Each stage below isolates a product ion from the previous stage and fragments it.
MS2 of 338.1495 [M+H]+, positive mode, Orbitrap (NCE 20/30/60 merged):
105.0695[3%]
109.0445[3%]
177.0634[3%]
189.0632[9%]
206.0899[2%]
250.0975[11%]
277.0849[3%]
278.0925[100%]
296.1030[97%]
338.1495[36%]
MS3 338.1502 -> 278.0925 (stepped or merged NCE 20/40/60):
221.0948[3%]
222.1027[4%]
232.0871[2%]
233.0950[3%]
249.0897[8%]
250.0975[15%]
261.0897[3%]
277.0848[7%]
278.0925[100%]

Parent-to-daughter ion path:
C19H20N3O3+ -(C3H8O)-> C16H12N3O2+
{"formula": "C19H19N3O3", "name": "PROPAN-2-YL 4-[(4-HYDROXYPHENYL)AMINO]-7-METHYL-1,8-NAPHTHYRIDINE-3-CARBOXYLATE", "smiles": "Cc1ccc2c(Nc3ccc(O)cc3)c(C(=O)OC(C)C)cnc2n1"}
